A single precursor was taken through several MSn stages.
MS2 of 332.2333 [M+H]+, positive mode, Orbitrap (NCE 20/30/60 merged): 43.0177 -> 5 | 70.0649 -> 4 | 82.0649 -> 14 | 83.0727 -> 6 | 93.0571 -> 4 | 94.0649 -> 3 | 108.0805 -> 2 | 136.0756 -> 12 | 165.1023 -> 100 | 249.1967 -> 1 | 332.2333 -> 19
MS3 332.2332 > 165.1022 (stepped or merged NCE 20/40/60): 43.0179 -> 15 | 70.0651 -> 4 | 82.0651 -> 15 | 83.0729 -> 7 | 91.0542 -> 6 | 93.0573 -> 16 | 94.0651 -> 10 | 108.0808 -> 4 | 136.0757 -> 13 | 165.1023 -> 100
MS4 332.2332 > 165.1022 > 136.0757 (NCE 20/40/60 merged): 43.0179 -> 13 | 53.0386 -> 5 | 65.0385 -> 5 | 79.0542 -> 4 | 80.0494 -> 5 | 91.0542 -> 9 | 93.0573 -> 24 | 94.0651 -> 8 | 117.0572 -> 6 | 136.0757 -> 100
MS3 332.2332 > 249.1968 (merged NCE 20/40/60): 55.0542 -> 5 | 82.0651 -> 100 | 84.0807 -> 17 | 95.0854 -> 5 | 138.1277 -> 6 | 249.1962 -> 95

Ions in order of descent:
C19H30N3O2+ -(C10H17NO)-> C9H13N2O+ -(CH3N)-> C8H10NO+
C19H30N3O2+ -(C4H5NO)-> C15H25N2O+
- Which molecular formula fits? C19H29N3O2
- Best-matching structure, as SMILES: C1CC2CCCCC2N(C(=O)CN2CCCC2c2cc(C)on2)C1
